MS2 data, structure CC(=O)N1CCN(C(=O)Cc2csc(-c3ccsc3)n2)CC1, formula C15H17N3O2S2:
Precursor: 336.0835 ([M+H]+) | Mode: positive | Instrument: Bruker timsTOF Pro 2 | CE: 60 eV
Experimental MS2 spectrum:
minor (0-5%): 112.002	70.065 [C4H8N+]	136.022	85.076 [C4H9N2+]
moderate (5-30%): 152.983	181.990	207.989 [C9H6NOS2+]	86.060 [C4H8NO+]	112.076 [C6H10NO+]
major (30-100%): 179.994 [C8H6NS2+]	87.092 [C4H11N2+]	70.995	110.006 [C5H4NS+]
